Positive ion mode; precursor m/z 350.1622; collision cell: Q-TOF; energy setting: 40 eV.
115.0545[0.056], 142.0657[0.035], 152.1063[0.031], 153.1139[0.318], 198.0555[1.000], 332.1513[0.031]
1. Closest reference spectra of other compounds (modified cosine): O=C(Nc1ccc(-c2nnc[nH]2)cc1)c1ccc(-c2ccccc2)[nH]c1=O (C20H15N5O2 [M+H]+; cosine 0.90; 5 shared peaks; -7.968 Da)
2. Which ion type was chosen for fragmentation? [M+H]+
3. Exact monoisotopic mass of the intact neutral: 349.1539
4. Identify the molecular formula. C19H19N5O2
5. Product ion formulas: 332.1513 C19H18N5O+, 198.0555 C12H8NO2+, 153.1139 C7H13N4+, 142.0657 C10H8N+
6. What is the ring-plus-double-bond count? 13
7. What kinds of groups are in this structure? amide; benzene ring; pyridine
8. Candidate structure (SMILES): CCc1nnc2n1CCN(C(=O)c1ccc(-c3ccccc3)[nH]c1=O)C2
